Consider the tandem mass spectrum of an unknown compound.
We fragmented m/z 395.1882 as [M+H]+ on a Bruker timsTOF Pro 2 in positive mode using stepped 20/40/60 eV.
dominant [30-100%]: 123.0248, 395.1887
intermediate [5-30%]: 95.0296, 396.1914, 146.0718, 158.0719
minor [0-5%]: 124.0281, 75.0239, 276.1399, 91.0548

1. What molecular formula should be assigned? C22H23FN4O2
2. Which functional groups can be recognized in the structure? amide, aniline nitrogen, nitrile, benzene ring, pyridine, piperidine, aryl fluoride
3. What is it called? rac-6-{[(2R,3S)-2-[1-(2-fluorobenzoyl)piperidin-4-yl]oxolan-3-yl]amino}pyridine-3-carbonitrile
4. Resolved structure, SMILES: N#Cc1ccc(NC2CCOC2C2CCN(C(=O)c3ccccc3F)CC2)nc1
